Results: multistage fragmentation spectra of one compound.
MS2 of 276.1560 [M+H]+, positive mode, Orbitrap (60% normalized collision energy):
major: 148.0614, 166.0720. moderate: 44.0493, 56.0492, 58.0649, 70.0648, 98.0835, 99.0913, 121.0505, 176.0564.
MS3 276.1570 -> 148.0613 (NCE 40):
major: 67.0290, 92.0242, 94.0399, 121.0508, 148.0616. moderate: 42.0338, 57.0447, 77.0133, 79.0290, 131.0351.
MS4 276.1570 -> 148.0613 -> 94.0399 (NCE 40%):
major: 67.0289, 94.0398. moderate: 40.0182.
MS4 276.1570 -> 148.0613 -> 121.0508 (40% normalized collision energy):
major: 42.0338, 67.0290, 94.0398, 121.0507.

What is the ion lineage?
C12H18N7O+ -(C6H12N2O)-> C6H6N5+ -(C2H2N2)-> C4H4N3+
C12H18N7O+ -(C6H12N2O)-> C6H6N5+ -(CHN)-> C5H5N4+
Q: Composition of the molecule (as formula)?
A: C12H17N7O
Q: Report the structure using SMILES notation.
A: C(=O)(Cn1cnc2c(N)ncnc21)N1CCNCC1C
